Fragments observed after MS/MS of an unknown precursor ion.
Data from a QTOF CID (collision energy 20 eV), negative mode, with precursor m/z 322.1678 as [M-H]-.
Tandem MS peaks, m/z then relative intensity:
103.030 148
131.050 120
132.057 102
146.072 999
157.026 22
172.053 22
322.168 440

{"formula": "C18H21N5O", "smiles": "CN(C)c1cccc(CNC(=O)CN(C)c2ccc(C#N)cn2)c1"}
